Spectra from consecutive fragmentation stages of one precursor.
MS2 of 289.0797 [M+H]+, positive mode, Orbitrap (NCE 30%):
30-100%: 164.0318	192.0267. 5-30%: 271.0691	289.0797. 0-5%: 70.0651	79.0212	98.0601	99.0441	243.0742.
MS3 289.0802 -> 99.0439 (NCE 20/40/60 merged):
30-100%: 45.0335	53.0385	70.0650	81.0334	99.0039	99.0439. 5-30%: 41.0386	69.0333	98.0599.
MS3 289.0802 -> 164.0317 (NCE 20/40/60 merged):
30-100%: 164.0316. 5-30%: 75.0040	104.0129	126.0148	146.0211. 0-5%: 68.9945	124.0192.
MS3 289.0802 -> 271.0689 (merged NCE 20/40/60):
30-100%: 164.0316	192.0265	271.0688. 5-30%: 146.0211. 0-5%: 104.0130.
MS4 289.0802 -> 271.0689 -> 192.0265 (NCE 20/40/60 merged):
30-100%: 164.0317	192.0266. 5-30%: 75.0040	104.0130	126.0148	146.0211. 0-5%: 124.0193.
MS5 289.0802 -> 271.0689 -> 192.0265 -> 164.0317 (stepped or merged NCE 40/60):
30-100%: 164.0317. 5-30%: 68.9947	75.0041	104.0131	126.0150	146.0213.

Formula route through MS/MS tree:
C12H12F3N2O3+ -(C7H5F3N2O)-> C5H7O2+
C12H12F3N2O3+ -(H2O)-> C12H10F3N2O2+
Determine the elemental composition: C12H11F3N2O3. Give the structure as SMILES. C1CC(C(=O)O)CN1C(=O)c1ccc(C(F)(F)F)cn1.
